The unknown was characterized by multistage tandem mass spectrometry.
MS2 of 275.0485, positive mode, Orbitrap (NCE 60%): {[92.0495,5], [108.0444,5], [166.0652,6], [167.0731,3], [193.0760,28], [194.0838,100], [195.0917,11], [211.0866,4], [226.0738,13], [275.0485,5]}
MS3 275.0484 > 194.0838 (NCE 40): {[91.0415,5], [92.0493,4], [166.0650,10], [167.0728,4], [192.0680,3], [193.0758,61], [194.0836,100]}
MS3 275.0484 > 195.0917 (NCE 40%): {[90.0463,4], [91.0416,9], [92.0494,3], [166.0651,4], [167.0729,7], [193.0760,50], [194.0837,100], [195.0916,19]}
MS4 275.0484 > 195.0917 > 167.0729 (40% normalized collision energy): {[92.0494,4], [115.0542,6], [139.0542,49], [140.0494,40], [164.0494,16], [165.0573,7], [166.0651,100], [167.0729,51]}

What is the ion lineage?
C13H11N2O3S+ -(HO3S)-> C13H10N2+
C13H11N2O3S+ -(O3S)-> C13H11N2+ -(CH2N)-> C12H9N+
Question: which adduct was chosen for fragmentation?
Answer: [M+H]+
Question: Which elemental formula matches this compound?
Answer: C13H10N2O3S
Question: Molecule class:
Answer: Benzimidazoles / Phenylbenzimidazoles
Question: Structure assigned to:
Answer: Ensulizole
Question: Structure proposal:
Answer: O=S(=O)(O)c1ccc2nc(-c3ccccc3)[nH]c2c1
